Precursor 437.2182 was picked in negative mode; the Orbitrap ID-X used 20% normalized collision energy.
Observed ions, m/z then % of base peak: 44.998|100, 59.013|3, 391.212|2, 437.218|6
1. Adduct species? [M+HCOO]-
2. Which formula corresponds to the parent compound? C22H32O6
3. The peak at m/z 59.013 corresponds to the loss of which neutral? C21H30O6
4. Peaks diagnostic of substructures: 59.013 = acetate or sugar cross-ring ion
5. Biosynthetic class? Terpenoids; Diterpenoids; Colensane and Clerodane diterpenoids
6. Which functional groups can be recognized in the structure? ester, lactone, alcohol
7. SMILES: CC(=O)OCC12CCC(C)C(C)(CCC3=CC(=O)OC3)C1CC(O)C=C2CO
8. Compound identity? Blinin
9. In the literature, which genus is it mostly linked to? Eschenbachia
